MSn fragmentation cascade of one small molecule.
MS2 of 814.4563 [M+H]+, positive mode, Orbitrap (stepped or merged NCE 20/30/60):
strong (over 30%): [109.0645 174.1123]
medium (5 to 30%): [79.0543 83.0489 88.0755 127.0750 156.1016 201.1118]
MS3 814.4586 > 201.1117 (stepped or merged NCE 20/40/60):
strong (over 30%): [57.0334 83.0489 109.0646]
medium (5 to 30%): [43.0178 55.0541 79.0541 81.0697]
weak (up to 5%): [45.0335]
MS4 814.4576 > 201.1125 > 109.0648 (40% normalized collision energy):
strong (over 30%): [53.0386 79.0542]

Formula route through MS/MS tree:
C41H68NO15+ -(C31H51NO11)-> C10H17O4+ -(C3H8O3)-> C7H9O+
Question: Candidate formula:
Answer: C41H67NO15
Question: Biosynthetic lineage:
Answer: Polyketides; Macrolides; Erythromycins
Question: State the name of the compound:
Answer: Midecamycin
Question: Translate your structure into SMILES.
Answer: CCC(=O)OC1CC(=O)OC(C)CC=CC=CC(O)C(C)CC(CC=O)C(OC2OC(C)C(OC3CC(C)(O)C(OC(=O)CC)C(C)O3)C(N(C)C)C2O)C1OC
